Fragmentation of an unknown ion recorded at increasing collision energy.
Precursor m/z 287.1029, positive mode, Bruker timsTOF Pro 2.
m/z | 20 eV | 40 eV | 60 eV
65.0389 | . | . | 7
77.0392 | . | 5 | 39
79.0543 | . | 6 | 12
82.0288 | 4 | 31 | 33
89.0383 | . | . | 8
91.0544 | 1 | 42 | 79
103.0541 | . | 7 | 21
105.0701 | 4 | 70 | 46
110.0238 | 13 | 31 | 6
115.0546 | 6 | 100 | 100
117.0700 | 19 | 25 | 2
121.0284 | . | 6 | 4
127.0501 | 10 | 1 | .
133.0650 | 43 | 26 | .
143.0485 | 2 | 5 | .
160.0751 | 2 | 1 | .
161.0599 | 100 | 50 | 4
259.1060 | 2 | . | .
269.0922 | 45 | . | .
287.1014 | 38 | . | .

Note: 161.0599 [C10H9O2+] is the top peak at low CE, replaced by 115.0546 [C9H7+] once the energy is high.
{"adduct": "[M+H-CH3OH]+", "formula": "C16H18N2O5", "smiles": "COC(=O)C(C)(COc1ccccc1)NC(=O)c1cc(C)no1"}
